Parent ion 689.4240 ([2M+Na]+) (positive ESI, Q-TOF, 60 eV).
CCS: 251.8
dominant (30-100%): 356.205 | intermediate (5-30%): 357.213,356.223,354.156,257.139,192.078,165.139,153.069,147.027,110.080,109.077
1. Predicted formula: C17H27N5O2
2. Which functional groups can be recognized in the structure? urea; pyrazole
3. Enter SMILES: Cc1nn(C(C)(C)C)cc1C(C)NC(=O)NCc1c(C)noc1C
